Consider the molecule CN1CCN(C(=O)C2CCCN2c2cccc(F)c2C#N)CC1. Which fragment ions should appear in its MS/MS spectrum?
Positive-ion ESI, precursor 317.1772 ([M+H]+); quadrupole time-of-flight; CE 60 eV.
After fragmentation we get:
mz,intensity
147.0362,100
172.0566,95
189.0831,31
127.0299,16
155.0359,12
162.0722,10
120.0250,9
161.0573,8
187.0672,7
100.0188,7
122.0412,6
145.0443,5
134.0415,4
115.0552,4
169.0777,4
146.0413,4
148.0562,3
149.0530,3
107.0300,2
